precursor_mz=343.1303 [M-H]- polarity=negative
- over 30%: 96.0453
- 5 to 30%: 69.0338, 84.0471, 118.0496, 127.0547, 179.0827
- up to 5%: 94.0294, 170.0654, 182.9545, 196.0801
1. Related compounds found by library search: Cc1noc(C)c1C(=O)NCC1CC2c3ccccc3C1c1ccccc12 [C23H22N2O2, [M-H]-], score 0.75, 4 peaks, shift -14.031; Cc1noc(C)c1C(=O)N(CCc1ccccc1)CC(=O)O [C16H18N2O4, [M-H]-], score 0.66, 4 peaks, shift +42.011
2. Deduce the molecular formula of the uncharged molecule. C18H20N2O5
3. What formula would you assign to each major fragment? 127.0547 C10H7-; 118.0496 C4H8NO3-; 96.0453 C5H6NO-; 94.0294 C5H4NO-; 69.0338 C4H5O-
4. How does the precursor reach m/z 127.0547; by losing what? C8H12N2O5
5. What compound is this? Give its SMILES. COCC(NC(=O)CCNC(=O)c1ccc2ccccc2c1)C(=O)O
6. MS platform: Bruker timsTOF Pro 2
7. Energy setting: 60 eV
8. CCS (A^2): 181.8
